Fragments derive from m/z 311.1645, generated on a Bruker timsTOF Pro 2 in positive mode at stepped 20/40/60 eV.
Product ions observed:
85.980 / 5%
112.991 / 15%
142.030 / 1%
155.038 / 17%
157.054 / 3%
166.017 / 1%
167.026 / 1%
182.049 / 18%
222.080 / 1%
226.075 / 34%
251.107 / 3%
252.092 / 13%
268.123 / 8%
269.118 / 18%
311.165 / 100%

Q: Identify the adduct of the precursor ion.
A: [M+H]+
Q: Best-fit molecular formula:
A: C15H23ClN4O
Q: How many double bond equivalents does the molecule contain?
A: 6
Q: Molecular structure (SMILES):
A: CC(C)c1ncc(Cl)c(C(=O)N2CCN(C(C)C)CC2)n1
